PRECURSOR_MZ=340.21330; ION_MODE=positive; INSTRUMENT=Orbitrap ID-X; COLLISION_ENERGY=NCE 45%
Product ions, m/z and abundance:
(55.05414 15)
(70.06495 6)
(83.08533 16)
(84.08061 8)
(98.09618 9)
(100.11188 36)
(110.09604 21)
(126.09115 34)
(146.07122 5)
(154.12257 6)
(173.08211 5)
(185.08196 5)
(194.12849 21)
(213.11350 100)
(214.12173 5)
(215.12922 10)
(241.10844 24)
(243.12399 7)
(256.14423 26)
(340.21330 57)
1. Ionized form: [M+H]+
2. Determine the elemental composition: C19H25N5O
3. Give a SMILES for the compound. CC1CCCN(C(=O)C2CCCN(c3cnc4nccnc4c3)C2)C1
4. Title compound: 3-(3-METHYLPIPERIDINE-1-CARBONYL)-1-{PYRIDO[2,3-B]PYRAZIN-7-YL}PIPERIDINE
